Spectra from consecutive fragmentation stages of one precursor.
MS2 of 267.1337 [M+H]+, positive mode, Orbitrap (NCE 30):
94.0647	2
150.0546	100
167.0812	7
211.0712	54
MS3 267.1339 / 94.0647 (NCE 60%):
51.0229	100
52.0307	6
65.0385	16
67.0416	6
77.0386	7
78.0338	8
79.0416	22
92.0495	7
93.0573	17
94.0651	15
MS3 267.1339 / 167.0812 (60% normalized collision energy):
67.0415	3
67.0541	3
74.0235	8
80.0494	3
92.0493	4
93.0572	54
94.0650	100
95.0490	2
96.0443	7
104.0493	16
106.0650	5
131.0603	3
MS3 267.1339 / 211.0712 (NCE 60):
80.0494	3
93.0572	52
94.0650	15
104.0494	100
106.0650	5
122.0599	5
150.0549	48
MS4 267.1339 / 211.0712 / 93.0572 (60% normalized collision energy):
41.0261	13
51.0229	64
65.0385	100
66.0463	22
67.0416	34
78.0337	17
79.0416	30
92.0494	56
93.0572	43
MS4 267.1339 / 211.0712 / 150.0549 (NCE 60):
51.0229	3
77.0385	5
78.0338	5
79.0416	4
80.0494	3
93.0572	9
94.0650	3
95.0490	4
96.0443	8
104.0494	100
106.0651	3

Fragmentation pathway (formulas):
C13H19N2O4+, minus C7H11NO4 gives C6H8N+
C13H19N2O4+, minus C5H8O2 gives C8H11N2O2+
C13H19N2O4+, minus C4H8 gives C9H11N2O4+, minus C3H4NO4 gives C6H7N+
C13H19N2O4+, minus C4H8 gives C9H11N2O4+, minus CH3NO2 gives C8H8NO2+
{"formula": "C13H18N2O4", "smiles": "O(C(=O)NC(Cc1ccncc1)C(=O)O)C(C)(C)C"}
